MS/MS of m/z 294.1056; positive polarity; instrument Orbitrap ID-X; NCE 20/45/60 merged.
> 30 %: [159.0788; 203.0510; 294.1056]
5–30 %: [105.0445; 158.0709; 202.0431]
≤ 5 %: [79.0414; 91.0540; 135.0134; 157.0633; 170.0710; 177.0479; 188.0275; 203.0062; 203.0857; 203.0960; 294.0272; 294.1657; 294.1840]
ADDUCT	[M+H]+
NEUTRAL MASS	293.0987
NEUTRAL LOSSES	C7H8 (toluene) to 202.0431
FORMULA	C17H15N3S
SMILES	Cc1cc(SCc2ccccc2)nc(-c2cccnc2)n1
